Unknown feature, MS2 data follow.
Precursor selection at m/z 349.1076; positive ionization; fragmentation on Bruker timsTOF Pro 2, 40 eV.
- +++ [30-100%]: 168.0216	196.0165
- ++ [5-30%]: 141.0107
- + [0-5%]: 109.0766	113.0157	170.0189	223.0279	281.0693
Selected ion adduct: [M+H]+
What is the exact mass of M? 348.0989
What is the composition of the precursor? C16H18ClN4O3+
Fragment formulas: 281.0693 C13H14ClN2O3+, 223.0279 C10H8ClN2O2+, 196.0165 C9H7ClNO2+, 168.0216 C8H7ClNO+, 141.0107 C7H6ClO+
What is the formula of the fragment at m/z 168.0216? C8H7ClNO+
Mass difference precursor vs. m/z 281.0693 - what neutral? C3H4N2
Identify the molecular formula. C16H17ClN4O3
Sum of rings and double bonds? 10
Q: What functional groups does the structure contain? amide; lactam; benzene ring; pyrazole; aryl chloride
Structural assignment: CC(Cn1cccn1)NC(=O)CN1C(=O)COc2ccc(Cl)cc21
